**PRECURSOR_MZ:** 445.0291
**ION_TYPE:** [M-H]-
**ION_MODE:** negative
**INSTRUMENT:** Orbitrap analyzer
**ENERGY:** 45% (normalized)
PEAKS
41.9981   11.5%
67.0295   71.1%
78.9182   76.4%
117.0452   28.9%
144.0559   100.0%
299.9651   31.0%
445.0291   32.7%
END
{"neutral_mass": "446.0378", "fragments": "144.0559 C8H6N3-, 78.9182 Br-, 67.0295 C3H3N2-", "formula": "C22H15BrN4O2", "smiles": "O=C(Nc1ccc(C(=O)c2ccc(Br)cc2)cc1)c1ccc(-n2cccn2)nc1"}
